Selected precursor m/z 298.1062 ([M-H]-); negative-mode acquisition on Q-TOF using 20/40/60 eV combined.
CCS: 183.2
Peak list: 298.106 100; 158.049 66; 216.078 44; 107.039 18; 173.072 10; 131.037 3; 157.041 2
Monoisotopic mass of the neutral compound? 299.1131. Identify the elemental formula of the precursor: C13H12N7O2-. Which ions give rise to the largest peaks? 216.078 C11H10N3O2-; 173.072 C10H9N2O-. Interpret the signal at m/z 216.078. C11H10N3O2-. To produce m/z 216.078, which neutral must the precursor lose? C2H2N4. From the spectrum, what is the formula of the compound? C13H13N7O2. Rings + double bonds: 11. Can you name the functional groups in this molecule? amide; methoxy; benzene ring; pyrazole. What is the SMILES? c1(C(=O)NCc2nnn[nH]2)ccn(-c2ccc(OC)cc2)n1. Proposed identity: 1-(4-methoxyphenyl)-N-[(1H-1,2,3,4-tetrazol-5-yl)methyl]-1H-pyrazole-3-carboxamide.
